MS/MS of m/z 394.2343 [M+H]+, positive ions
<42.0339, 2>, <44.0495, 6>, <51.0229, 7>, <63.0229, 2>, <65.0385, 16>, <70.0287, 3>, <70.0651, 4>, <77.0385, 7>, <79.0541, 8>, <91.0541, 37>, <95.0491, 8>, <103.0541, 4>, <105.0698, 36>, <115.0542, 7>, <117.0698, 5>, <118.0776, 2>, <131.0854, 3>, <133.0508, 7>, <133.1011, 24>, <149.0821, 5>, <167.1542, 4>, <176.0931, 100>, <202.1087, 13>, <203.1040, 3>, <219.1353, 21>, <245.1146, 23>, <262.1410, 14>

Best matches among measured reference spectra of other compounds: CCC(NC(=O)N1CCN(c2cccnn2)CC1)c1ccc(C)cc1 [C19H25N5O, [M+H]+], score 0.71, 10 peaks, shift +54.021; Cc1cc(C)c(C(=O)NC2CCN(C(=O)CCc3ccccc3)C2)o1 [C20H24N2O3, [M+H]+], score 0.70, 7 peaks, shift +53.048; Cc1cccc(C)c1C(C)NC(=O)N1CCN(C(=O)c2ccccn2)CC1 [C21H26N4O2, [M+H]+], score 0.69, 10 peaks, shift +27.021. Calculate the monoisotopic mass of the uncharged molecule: 393.2277. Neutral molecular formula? C21H27N7O. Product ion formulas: 176.0931 C8H10N5+; 105.0698 C8H9+; 91.0541 C7H7+. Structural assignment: Cc1cc(C)cc(C(C)NC(=O)N2CCN(c3ncnc4c3cnn4C)CC2)c1. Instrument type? Orbitrap ID-X, MSn scans merged into one pseudo-MS2. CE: NCE 15/20/30/40/60 merged.
